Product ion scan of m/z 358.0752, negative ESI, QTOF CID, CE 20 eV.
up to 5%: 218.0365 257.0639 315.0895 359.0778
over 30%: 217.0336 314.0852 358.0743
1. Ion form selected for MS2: [M-H]-
2. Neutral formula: C18H17NO5S
3. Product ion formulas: 314.0852 C17H16NO3S-; 217.0336 C12H9O2S-
4. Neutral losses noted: CO2 (carbon dioxide) to 314.0852
5. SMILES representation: O=C(O)C1CCCN1C(=O)c1ccc(-c2ccc3c(c2)OCCO3)s1
